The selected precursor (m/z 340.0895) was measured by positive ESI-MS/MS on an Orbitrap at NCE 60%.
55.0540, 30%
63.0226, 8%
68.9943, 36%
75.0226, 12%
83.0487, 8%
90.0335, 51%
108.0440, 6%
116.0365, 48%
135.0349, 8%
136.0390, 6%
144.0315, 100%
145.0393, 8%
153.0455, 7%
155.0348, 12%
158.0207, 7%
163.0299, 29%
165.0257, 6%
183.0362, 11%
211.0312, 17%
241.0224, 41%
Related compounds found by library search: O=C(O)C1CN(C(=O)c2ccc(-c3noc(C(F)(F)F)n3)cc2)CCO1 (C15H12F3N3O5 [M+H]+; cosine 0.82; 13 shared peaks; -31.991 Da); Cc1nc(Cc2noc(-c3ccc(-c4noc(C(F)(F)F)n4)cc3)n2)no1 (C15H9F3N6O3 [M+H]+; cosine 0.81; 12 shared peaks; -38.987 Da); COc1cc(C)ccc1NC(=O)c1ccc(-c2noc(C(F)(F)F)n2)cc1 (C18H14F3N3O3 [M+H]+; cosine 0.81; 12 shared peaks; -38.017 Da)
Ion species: [M+H]+
Candidate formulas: C15H12F3N3O3 (-2.5 ppm), C9H20ClF2N3O4S (-2.6 ppm), C13H12ClF2N7 (+3.4 ppm), C8H18ClF3N5O2P (-4.9 ppm); 47 CHNOPSFCl formulas within 5 ppm
Which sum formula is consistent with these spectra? C15H12F3N3O3
Substructures: amide, benzene ring, morpholine, trifluoromethyl
Canonical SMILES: O=C(c1cccc(-c2noc(C(F)(F)F)n2)c1)N1C2COCC1C2
Library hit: 6-{3-[5-(trifluoromethyl)-1,2,4-oxadiazol-3-yl]benzoyl}-3-oxa-6-azabicyclo[3.1.1]heptane
